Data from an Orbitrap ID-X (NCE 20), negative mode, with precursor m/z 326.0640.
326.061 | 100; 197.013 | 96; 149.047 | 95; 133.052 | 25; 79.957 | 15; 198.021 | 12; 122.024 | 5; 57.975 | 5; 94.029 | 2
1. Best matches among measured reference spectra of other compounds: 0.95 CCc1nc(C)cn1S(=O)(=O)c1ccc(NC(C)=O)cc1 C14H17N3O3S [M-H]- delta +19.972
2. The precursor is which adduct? [M-H]-
3. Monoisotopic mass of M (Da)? 327.0711
4. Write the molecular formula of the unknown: C13H17N3O3S2
5. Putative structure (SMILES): CCSC1=NCCN1S(=O)(=O)c1ccc(NC(C)=O)cc1
